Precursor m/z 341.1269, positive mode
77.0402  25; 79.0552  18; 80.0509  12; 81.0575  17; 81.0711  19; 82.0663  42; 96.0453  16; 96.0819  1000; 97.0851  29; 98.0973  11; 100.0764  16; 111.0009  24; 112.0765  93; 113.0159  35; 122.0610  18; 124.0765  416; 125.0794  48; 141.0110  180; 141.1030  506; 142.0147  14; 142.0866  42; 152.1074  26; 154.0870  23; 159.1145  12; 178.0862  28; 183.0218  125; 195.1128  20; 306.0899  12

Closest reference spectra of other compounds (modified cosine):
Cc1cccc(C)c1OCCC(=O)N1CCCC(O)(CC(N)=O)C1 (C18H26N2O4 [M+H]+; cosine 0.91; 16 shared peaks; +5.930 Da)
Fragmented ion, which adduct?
[M+H]+
Which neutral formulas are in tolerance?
C9H20F4N4O3S (+1.2 ppm), C16H21ClN2O4 (+1.9 ppm), C15H21N2O5P (+2.4 ppm), C14H20N4O4S (-2.7 ppm), C15H21F4O2P (-5.6 ppm); 71 CHNOPSFCl formulas within 10 ppm
State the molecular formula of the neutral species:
C16H21ClN2O4
Class-specific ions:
77.0402 = phenyl
double_bond_equivalents:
7
Propose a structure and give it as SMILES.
C(CC(=O)N1CCCC(O)(CC(N)=O)C1)Oc1ccc(Cl)cc1
Instrument:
Bruker timsTOF Pro 2
Energy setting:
40 eV
CCS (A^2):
175.2
